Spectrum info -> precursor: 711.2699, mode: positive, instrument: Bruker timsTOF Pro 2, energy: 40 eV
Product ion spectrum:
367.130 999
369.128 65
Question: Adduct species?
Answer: [2M+Na]+
Question: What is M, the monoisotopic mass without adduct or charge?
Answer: 344.1404
Question: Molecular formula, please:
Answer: C18H21ClN4O
